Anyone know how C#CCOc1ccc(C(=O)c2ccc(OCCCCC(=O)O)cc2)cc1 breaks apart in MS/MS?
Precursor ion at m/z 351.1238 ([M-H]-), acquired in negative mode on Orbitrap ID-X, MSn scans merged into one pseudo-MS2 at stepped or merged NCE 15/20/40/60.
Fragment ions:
<peaks>
92.026 (13) <C6H4O->;
93.034 (5) <C6H5O->;
128.063 (6) <C10H8->;
131.050 (21) <C9H7O->;
154.042 (4);
155.050 (4) <C11H7O->;
156.057 (8) <C11H8O->;
158.037 (12) <C10H6O2->;
182.036 (12) <C12H6O2->;
183.044 (29) <C12H7O2->;
184.052 (14) <C12H8O2->;
210.031 (10) <C13H6O3->;
211.039 (38) <C13H7O3->;
212.047 (100) <C13H8O3->;
223.076 (5) <C15H11O2->;
251.070 (43) <C16H11O3->
</peaks>
